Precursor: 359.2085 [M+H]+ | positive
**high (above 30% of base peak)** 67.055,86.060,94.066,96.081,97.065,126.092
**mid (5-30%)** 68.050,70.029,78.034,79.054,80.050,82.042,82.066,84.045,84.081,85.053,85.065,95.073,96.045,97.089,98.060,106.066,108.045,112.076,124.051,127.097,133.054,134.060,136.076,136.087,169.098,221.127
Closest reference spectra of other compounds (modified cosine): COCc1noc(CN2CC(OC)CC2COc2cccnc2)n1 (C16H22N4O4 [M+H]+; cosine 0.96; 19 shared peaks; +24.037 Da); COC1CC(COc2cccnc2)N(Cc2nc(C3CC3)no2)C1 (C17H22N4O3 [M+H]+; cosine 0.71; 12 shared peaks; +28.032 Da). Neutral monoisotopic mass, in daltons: 358.2005. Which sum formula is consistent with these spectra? C19H26N4O3. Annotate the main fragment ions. 134.060 C8H8NO+; 126.092 C7H12NO+; 112.076 C6H10NO+; 97.065 C6H9O+; 96.081 C6H10N+; 94.066 C6H8N+; 86.060 C4H8NO+; 67.055 C5H7+. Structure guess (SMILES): C1(COc2cccnc2)CC(OC)CN1Cc1nc(C2CCCC2)no1. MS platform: Bruker timsTOF Pro 2. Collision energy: 60 eV. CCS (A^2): 185.6.
